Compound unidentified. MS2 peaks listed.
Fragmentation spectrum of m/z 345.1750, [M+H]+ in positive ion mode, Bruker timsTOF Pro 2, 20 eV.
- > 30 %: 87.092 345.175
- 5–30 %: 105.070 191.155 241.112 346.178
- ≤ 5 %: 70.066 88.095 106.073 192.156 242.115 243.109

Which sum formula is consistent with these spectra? C18H24N4OS
Give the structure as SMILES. Cc1ncsc1CNC(=O)NC1CCN(C(C)c2ccccc2)C1
